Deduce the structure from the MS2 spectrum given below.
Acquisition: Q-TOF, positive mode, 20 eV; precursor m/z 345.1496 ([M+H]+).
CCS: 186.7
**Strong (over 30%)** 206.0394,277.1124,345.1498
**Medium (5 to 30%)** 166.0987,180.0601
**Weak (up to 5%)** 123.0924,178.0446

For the [M+H]+ case the neutral comes to 345.1496 - 1.0073 = 344.1423 Da.
Formula: C16H20N6OS, +1.1 ppm, RDBE 10 (one of 67 candidates at 10 ppm).
Can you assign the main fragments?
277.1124 C13H17N4OS+, loss of C3H4N2
206.0394 C9H8N3OS+, loss of C7H13N3
180.0601 C8H10N3S+, loss of C8H11N3O
166.0987 C8H12N3O+, loss of C8H9N3S
123.0924 C7H11N2+, loss of C9H10N4OS
Substructure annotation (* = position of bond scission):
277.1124 *CC(C)CNC(=O)c1sc(-c2cnn(C)c2)nc1C
206.0394 *C(=O)c1sc(-c2cnn(C)c2)nc1C
180.0601 *c1sc(-c2cnn(C)c2)nc1C
166.0987 *C(=O)NCC(C)Cn1cccn1
The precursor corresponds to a C16H20N6OS species with structure Cc1nc(-c2cnn(C)c2)sc1C(=O)NCC(C)Cn1cccn1.
